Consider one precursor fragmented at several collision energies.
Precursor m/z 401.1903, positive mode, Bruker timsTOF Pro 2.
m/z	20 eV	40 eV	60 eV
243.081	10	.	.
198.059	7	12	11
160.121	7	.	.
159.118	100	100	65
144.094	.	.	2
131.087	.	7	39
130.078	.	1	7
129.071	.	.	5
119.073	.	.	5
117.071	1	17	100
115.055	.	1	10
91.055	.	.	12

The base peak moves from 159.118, C12H15+, at the lowest energy to 117.071, C9H9+, at the highest.
Q: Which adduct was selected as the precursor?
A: [M+H]+
Q: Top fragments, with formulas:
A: 198.059 C9H12NO2S+, 159.118 C12H15+, 131.087 C10H11+, 117.071 C9H9+, 115.055 C9H7+, 91.055 C7H7+
Q: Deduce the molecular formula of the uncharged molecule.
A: C22H28N2O3S
Q: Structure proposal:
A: Cc1ccc(S(C)(=O)=O)cc1NCC(=O)NC(C)c1ccc2c(c1)CCCC2
Q: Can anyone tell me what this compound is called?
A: 2-[(5-methanesulfonyl-2-methylphenyl)amino]-N-[1-(5,6,7,8-tetrahydronaphthalen-2-yl)ethyl]acetamide
